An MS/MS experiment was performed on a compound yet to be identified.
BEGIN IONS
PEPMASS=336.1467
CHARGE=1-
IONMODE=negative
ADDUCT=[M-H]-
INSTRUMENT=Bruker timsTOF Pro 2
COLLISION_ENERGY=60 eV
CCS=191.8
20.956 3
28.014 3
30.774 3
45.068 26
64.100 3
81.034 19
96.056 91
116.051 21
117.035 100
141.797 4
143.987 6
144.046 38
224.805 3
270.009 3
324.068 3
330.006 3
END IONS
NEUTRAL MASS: 337.1539
PRECURSOR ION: C18H18N5O2-
FRAGMENTS: 144.046 C9H6NO-, 116.051 C8H6N-, 96.056 C4H6N3-, 81.034 C5H5O-
FORMULA: C18H19N5O2
RDBE: 12
GROUPS: amide, benzene ring
SMILES: CCc1nc2n(n1)CCCC2NC(=O)c1cnc(-c2ccccc2)o1
